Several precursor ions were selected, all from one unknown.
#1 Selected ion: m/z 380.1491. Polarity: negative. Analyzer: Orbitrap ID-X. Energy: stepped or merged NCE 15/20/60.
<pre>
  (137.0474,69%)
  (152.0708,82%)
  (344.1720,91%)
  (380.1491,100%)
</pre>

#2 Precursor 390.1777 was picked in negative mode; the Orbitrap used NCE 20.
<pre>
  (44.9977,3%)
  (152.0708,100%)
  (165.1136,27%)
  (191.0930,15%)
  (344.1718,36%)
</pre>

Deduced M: 345.1797 from 380.1491 as [M+Cl]-, 345.1795 from 390.1777 as [M+HCOO]-.
Which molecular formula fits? C17H23N5O3. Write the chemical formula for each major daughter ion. from the [M+HCOO]- precursor, 344.1718 C17H22N5O3-. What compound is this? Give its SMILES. COc1cc(NC(=O)Nc2c(C)nc(N(C)C)nc2C)cc(OC)c1.
